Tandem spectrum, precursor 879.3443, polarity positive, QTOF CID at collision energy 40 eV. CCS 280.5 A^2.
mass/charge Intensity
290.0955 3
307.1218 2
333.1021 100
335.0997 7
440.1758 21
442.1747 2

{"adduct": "[2M+H]+", "formula": "C22H25N5O3S"}
